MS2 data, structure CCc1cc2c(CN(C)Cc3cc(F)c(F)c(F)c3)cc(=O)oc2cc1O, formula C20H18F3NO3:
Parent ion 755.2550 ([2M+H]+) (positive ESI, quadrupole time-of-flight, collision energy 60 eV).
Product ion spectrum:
145.0263:999 151.0747:24 163.0746:71 174.0517:25 175.0776:26 176.0849:36 188.0665:48 203.0705:37 204.1032:35 240.0631:26 319.0939:61 321.1099:177 378.1308:443
